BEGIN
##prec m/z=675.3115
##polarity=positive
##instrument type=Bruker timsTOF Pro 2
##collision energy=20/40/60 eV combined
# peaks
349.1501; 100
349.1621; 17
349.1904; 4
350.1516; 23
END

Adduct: [2M+Na]+
Formula: C15H18N8O
